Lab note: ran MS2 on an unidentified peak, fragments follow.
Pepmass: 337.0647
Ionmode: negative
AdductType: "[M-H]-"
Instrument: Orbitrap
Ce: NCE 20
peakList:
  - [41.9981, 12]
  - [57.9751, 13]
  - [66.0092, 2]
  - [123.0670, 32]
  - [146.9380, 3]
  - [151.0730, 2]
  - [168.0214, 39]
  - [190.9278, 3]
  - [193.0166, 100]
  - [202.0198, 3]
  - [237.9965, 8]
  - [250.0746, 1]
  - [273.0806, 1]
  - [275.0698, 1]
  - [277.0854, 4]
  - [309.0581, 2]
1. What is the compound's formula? C13H15ClN6OS
2. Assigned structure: CCCn1nnc(NC(=S)NC(=O)c2ccc(C)cc2Cl)n1
